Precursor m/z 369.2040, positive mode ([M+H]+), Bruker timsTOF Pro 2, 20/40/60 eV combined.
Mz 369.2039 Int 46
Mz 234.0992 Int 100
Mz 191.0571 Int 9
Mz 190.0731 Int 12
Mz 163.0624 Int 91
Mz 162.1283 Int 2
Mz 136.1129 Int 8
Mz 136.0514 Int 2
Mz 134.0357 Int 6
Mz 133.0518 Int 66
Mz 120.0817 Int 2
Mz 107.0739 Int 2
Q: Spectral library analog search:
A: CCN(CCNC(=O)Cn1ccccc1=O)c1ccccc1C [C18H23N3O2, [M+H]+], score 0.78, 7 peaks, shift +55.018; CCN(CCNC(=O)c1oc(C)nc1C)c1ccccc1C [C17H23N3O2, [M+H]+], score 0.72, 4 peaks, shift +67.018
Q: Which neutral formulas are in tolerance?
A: C19H24N6O2 (+1.8 ppm), C18H28F4O3 (-2.0 ppm), C21H30F2OS (-4.9 ppm); 53 CHNOPSFCl formulas within 10 ppm
Q: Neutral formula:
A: C19H24N6O2
Q: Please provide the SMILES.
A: CCN(CCNC(=O)Cn1cnc2c(cnn2C)c1=O)c1ccccc1C
